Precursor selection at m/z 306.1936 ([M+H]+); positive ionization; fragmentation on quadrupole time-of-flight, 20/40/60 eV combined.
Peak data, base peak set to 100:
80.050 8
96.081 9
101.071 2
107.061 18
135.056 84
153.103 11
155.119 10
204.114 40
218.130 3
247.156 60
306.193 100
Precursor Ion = C15H24N5O2+
Formula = C15H23N5O2
Smiles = CNC(=O)CN1CCC(NC(=O)c2cnc(C)nc2C)CC1
